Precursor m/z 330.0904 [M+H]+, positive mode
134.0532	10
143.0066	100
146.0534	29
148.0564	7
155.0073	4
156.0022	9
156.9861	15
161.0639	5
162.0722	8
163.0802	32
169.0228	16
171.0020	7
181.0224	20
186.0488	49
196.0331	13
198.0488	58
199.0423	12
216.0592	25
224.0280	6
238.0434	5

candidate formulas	C15H17ClFNO4 (+0.3 ppm), C8H11F4N7O3 (-8.6 ppm), C10H13FN7O3P (+9.0 ppm), C11H21FNO5PS (-9.4 ppm); 71 CHNOPSFCl formulas within 10 ppm
formula	C15H17ClFNO4
precursor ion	C15H18ClFNO4+
smiles	CCOC(=O)CC(=O)NC1CCOC1c1ccc(Cl)c(F)c1
instrument	Bruker timsTOF Pro 2
collision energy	40 eV
ccs	177.8
